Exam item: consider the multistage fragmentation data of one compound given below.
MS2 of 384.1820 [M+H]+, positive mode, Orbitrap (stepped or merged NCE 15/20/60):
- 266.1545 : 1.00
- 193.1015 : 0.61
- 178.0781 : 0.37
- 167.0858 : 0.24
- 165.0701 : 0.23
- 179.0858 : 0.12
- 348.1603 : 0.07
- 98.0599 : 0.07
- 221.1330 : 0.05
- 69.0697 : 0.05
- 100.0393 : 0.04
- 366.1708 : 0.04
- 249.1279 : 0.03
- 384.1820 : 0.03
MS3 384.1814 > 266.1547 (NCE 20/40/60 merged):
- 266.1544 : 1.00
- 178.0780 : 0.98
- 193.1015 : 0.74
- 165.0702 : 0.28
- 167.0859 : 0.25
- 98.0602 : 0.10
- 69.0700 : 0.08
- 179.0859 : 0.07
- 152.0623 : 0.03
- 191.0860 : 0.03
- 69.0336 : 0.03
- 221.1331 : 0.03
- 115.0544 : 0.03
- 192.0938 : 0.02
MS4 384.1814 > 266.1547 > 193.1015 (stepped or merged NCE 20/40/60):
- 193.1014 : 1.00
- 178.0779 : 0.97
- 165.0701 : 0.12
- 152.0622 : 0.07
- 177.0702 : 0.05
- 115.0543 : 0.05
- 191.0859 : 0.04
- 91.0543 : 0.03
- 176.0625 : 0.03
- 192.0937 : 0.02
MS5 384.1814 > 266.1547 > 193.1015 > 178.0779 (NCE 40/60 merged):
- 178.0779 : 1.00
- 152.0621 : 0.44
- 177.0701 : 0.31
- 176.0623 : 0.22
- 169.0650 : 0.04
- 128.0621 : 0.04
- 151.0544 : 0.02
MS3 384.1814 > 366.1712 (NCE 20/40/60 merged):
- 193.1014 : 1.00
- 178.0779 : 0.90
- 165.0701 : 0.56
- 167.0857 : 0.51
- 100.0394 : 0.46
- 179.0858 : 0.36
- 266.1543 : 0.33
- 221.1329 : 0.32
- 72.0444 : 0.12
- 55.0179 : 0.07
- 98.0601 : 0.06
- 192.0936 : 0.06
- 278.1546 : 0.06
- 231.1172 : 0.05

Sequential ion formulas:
C22H26NO5+ -(C4H6O4)-> C18H20NO+ -(C3H7NO)-> C15H13+ -(CH3)-> C14H10+
C22H26NO5+ -(H2O)-> C22H24NO4+
1. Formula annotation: C22H25NO5
2. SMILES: O=C(O)CCC(=O)NC(Cc1ccc(-c2ccccc2)cc1)CC(C)C(=O)O
3. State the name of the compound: Sacubitrilat
